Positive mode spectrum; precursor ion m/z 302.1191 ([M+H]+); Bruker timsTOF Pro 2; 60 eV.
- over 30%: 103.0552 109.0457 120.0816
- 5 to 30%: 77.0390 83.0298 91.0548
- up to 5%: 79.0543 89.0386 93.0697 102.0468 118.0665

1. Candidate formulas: C10H16FN7OS (-0.9 ppm), C17H16FNO3 (+1.3 ppm), C9H21ClFN5OS (-7.0 ppm), C10H21F2N3OS2 (+8.0 ppm); 40 CHNOPSFCl formulas within 10 ppm
2. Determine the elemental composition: C17H16FNO3
3. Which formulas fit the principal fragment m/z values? 109.0457 C7H6F+; 77.0390 C6H5+
4. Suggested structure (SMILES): O=C(Cc1ccccc1F)NCC(C(=O)O)c1ccccc1
